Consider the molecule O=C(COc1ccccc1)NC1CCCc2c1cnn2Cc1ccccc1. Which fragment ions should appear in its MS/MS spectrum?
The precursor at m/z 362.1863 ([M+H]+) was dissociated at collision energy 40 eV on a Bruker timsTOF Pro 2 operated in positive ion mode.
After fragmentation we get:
91.055 (100)
121.077 (14)
133.077 (2)
211.123 (18)
